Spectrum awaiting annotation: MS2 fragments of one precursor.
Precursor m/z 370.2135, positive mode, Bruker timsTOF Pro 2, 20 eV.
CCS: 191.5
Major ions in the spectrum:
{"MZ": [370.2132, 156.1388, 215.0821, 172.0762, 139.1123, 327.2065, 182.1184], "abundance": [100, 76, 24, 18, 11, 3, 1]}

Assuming [M+H]+, what neutral mass results? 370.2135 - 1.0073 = 369.2062 Da.
My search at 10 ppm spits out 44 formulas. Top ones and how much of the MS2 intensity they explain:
C14H27N9OS +0.8 ppm, 98%
C21H27N3O3 +2.7 ppm, 100%
C11H25F2N9O3 +3.7 ppm, 87%
C17H31F3NO2P +4.8 ppm, 87%
C16H28ClN7O +5.0 ppm, 86%
Result: C21H27N3O3 (+2.7 ppm, RDBE 10). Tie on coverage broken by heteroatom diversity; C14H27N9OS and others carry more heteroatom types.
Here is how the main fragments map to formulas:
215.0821 C12H11N2O2+, loss of C9H17NO
172.0762 C11H10NO+, loss of C10H18N2O2
156.1388 C9H18NO+, loss of C12H10N2O2
139.1123 C9H15O+, loss of C12H13N3O2
Substructures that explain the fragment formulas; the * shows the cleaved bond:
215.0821 *C(=O)NCc1cc2ccccc2n(C)c1=O
172.0762 *Cc1cc2ccccc2n(C)c1=O
156.1388 *N1CC(C)(C)C1C1CCCO1
139.1123 *CC(C)(C)C(*)C1CCCO1
In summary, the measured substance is Cn1c(=O)c(CNC(=O)N2CC(C)(C)C2C2CCCO2)cc2ccccc21, of composition C21H27N3O3.
